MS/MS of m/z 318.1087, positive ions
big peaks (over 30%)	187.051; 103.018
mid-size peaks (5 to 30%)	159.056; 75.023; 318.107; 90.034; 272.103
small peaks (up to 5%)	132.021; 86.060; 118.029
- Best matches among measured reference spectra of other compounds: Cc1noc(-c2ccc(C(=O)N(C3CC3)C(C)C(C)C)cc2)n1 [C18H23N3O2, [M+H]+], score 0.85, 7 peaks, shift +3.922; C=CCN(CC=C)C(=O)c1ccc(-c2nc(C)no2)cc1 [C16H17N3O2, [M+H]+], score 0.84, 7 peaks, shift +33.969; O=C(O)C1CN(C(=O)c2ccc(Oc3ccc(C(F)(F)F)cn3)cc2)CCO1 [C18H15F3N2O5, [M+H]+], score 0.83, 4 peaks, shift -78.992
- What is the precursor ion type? [M+H]+
- Identify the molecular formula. C15H15N3O5
- Tentative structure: O=C(O)C1CN(C(=O)c2ccc(-c3nc(C)no3)cc2)CCO1
- What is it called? 4-[4-(3-methyl-1,2,4-oxadiazol-5-yl)benzoyl]morpholine-2-carboxylic acid
- Instrument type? Bruker timsTOF Pro 2
- Which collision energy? 20/40/60 eV combined
- Collision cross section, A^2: 174.9
